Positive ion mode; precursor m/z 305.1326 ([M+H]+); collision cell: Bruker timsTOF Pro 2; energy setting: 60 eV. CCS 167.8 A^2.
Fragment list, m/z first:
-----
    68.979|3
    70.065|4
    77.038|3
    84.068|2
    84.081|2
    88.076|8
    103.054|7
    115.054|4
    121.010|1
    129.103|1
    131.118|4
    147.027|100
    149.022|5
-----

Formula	C16H20N2O2S
Smiles	O=C(Cc1csc2ccccc12)N1CCN(CCO)CC1
Name	2-(1-benzothiophen-3-yl)-1-[4-(2-hydroxyethyl)piperazin-1-yl]ethan-1-one
